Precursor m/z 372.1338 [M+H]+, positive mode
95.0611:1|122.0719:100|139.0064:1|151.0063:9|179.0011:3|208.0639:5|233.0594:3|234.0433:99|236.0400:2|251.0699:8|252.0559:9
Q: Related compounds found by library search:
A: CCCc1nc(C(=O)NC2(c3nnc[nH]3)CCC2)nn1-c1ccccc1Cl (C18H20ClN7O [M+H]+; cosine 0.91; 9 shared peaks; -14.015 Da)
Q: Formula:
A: C17H18ClN7O
Q: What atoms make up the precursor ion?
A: C17H19ClN7O+
Q: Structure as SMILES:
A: CCc1nc(C(=O)NC2CCCn3ncnc32)nn1-c1ccccc1Cl
Q: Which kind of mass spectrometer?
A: Bruker timsTOF Pro 2
Q: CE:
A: 40 eV
Q: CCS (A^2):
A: 193.2
